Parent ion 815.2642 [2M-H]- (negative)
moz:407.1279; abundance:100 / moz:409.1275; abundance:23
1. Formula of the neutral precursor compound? C22H21ClN4O2
2. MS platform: Bruker timsTOF Pro 2
3. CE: 20 eV
4. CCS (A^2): 270.2
